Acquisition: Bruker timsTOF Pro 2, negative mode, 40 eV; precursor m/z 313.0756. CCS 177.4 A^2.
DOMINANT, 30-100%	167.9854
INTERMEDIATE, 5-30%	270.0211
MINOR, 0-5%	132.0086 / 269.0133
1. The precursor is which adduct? [M-H]-
2. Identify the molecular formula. C17H15ClN2O2
3. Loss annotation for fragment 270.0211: C3H7
4. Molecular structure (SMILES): CC(C)Oc1ccc(NC(=O)c2ccc(C#N)cc2)cc1Cl
